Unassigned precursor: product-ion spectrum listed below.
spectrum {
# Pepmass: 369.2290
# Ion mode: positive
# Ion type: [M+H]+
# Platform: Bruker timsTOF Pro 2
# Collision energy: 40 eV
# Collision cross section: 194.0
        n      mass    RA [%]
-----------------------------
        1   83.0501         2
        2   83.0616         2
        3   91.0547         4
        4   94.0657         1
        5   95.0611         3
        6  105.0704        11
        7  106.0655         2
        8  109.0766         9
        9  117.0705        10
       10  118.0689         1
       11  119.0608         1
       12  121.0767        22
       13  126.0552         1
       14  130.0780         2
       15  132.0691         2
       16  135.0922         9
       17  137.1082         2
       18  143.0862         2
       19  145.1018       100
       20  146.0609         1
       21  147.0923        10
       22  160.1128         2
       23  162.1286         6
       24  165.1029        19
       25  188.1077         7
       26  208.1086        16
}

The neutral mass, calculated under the [M+H]+ assumption, is 369.2290 - 1.0073 = 368.2217 Da.
Candidate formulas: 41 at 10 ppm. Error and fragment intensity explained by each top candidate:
C21H28N4O2 +1.4 ppm, 98%
C18H29FN4O3 -1.8 ppm, 98%
C19H33N2O3P -3.1 ppm, 91%
C14H25FN10O +5.5 ppm, 91%
C18H32N4O2S -7.8 ppm, 98%
Tie-break: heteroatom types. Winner C21H28N4O2 (+1.4 ppm, RDBE 10); runner-up C18H29FN4O3 needs more element kinds.
Fragments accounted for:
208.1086 C10H14N3O2+, loss of C11H15N
165.1029 C9H13N2O+, loss of C12H16N2O
145.1018 C11H13+, loss of C10H16N4O2
121.0767 C7H9N2+, loss of C14H20N2O2
105.0704 C8H9+, loss of C13H20N4O2
Substructures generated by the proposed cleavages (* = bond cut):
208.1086 *C(=O)NC1CCOC(c2ccnn2C)C1
165.1029 *C1CCOC(c2ccnn2C)C1
145.1018 *Cc1ccccc1CC(*)CC
105.0704 *Cc1ccccc1C*
Record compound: 3-ethyl-N-[2-(1-methyl-1H-pyrazol-5-yl)oxan-4-yl]-1,2,3,4-tetrahydroisoquinoline-2-carboxamide [C21H28N4O2] CCC1Cc2ccccc2CN1C(=O)NC1CCOC(c2ccnn2C)C1
